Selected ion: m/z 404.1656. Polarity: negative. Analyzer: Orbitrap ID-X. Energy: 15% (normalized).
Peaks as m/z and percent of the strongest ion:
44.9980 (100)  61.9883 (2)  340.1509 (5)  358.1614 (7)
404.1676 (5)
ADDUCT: [M+HCOO]-
FORMULA: C19H25N3O2S
FRAGMENTS: 358.1614 C19H24N3O2S-, 340.1509 C19H22N3OS-
SMILES: CC(C)(C)c1nc(CCNC(=O)NC2c3ccccc3CC2O)cs1
